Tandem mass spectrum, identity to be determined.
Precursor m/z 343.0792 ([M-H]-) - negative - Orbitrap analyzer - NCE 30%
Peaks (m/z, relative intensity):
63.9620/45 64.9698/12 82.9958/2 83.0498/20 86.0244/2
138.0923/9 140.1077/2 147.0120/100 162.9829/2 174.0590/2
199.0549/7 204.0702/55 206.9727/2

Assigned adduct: [M-H]-. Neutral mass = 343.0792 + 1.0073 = 344.0865 Da.
Exam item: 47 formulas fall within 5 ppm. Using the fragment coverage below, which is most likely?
C14H20N2O4S2 +0.1 ppm, 99%
C13H18FN4O2PS -2.1 ppm, 99%
C11H18F2N2O6S +3.2 ppm, 99%
C11H21FN2O5S2 -3.2 ppm, 99%
C9H15F3N6O3S -4.0 ppm, 100%
Rather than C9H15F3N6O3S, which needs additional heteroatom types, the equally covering C14H20N2O4S2 is selected (+0.1 ppm, RDBE 6).
Fragment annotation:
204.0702 C8H14NO3S-, loss of C6H5NOS
199.0549 C8H11N2O2S-, loss of C6H8O2S
147.0120 C5H7O3S-, loss of C9H12N2OS
138.0923 C8H12NO-, loss of C6H7NO3S2
83.0498 C5H7O-, loss of C9H12N2O3S2
64.9698 HO2S-, loss of C14H18N2O2S
63.9620 O2S-, loss of C14H19N2O2S
Which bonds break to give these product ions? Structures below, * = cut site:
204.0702 *N1CCOC2(CCS(=O)(=O)CC2)C1
199.0549 *OCCN(*)C(=O)NCc1cccs1
147.0120 *OC1(*)CCS(=O)(=O)CC1
Identified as O=C(NCc1cccs1)N1CCOC2(CCS(=O)(=O)CC2)C1 (molecular formula C14H20N2O4S2).
